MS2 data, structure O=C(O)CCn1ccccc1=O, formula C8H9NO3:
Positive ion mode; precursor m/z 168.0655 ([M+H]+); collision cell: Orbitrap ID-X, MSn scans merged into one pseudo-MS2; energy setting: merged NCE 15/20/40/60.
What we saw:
96.0442:100 150.0547:40 55.0177:33 51.0228:29 168.0653:21 78.0337:21 73.0282:7 138.0179:5
